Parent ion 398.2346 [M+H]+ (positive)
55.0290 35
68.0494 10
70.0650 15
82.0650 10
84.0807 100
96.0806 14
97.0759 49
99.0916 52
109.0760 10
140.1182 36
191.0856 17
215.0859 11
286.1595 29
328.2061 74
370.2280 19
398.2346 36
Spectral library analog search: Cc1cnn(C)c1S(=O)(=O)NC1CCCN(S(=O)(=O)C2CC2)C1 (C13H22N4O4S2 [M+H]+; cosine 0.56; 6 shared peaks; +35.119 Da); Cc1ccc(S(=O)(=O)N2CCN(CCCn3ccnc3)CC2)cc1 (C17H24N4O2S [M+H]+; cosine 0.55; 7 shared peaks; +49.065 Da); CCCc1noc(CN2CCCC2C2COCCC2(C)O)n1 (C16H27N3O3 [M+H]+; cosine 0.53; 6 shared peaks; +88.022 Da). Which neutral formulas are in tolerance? C25H27N5 (+1.7 ppm), C17H28F5N5 (+2.1 ppm), C21H32FNO5 (+2.2 ppm), C18H37Cl2N3O2 (+2.6 ppm); 22 CHNOPSFCl formulas within 5 ppm. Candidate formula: C25H27N5. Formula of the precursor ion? C25H28N5+. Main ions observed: 328.2061 C24H26N+, 286.1595 C21H20N+, 191.0856 C15H11+, 84.0807 C5H10N+, 70.0650 C4H8N+. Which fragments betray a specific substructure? 84.0807 = tetrahydropyridinium (piperidine type). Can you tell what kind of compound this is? Dibenzocycloheptenes. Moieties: tertiary amine; benzene ring. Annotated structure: C1=Cc2ccccc2C(=C2CCN(CCCCc3nn[nH]n3)CC2)c2ccccc21. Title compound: AT-56. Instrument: Orbitrap ID-X, MSn scans merged into one pseudo-MS2. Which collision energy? stepped or merged NCE 20/30/40/60.
